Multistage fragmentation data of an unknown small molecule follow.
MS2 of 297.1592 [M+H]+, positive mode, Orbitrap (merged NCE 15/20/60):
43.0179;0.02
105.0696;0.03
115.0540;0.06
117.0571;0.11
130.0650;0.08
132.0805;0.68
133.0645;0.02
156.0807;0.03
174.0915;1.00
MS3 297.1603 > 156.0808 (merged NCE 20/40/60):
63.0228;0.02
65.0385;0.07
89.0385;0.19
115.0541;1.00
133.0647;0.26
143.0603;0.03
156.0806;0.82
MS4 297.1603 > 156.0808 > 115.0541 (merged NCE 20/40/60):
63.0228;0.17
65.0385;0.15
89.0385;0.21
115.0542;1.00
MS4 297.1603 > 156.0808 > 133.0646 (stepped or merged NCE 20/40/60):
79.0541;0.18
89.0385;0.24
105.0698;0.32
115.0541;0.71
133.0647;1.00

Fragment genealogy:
C18H21N2O2+ -(C7H11NO2)-> C11H10N+ -(C2H3N)-> C9H7+
1. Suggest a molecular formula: C18H20N2O2
2. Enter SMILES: CC(=O)N1CCC(NCc2cccc(O)c2)c2ccccc21
